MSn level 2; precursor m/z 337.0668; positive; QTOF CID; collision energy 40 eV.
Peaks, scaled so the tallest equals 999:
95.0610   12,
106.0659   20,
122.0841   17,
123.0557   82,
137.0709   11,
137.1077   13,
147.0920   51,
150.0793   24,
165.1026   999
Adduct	[M+H]+
Neutral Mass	336.0586
Precursor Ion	C14H18BrN4O+
Fragments	165.1026 C9H13N2O+, 147.0920 C9H11N2+, 123.0557 C6H7N2O+
Formula	C14H17BrN4O
Rdbe	8
Groups	amide; pyridine; pyrazole; aryl bromide
Smiles	Cn1cc(C(=O)Nc2ccncc2Br)c(C(C)(C)C)n1
